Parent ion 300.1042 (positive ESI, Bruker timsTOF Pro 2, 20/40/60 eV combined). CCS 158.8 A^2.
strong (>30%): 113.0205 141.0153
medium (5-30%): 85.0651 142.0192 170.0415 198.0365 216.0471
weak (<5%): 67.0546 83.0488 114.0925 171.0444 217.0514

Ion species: [M+H]+
Calculate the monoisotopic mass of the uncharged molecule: 299.0969
Formulas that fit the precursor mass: C14H15F2NO4 (0.0 ppm), C9H21N3O4S2 (-1.4 ppm), C7H15F2N7O2S (-2.3 ppm), C12H20F3NS2 (-6.7 ppm), C20H13NO2 (+7.7 ppm); 39 CHNOPSFCl formulas within 10 ppm
Identify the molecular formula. C14H15F2NO4
What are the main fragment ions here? 216.0471 C9H8F2NO3+; 198.0365 C9H6F2NO2+; 170.0415 C8H6F2NO+; 141.0153 C7H3F2O+; 113.0205 C6H3F2+; 85.0651 C5H9O+; 67.0546 C5H7+
Propose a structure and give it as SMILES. O=C(O)CN(C(=O)c1cc(F)ccc1F)C1CCOCC1
